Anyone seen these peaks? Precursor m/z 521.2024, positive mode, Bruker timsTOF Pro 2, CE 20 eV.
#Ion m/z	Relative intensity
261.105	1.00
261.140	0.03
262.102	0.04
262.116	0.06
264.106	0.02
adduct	[2M+H]+
formula	C14H16N2OS
